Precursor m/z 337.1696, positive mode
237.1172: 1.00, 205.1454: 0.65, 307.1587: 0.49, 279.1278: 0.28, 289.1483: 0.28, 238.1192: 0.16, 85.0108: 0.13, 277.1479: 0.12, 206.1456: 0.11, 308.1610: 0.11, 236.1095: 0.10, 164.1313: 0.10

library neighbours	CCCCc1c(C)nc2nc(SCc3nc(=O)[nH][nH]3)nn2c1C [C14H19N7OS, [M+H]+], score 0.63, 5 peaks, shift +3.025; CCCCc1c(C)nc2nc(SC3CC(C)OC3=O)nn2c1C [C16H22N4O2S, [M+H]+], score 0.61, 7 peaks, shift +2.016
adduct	[M+H]+
formula	C16H24N4O2S
smiles	CCCCc1c(C)nc2nc(SCC3CCOCO3)nn2c1C
instrument	Bruker timsTOF Pro 2
collision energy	40 eV
ccs	183.0
